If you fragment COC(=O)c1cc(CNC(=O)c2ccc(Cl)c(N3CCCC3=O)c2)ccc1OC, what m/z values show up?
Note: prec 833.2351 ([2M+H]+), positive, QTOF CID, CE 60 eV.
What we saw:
30-100%	385.096
5-30%	149.060,179.071
Ion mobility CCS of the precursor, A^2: 265.7
